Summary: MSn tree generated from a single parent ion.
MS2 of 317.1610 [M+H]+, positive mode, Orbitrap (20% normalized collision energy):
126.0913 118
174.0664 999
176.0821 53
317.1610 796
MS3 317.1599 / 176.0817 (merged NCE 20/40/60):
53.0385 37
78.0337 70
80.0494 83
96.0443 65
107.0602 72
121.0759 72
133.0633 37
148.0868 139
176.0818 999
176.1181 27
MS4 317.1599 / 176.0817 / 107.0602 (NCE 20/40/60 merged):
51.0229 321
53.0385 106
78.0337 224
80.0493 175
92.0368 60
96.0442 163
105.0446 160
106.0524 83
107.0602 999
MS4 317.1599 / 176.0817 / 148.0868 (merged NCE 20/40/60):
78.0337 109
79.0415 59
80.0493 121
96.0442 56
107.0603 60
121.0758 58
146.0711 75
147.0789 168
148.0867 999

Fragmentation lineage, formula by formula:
C16H21N4O3+, minus C7H11NO2 gives C9H10N3O+, minus CO gives C8H10N3+
So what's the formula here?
C16H20N4O3
Annotated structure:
Cc1nn(C)c2ncc(C(=O)N3CCCC(CC(=O)O)C3)cc12
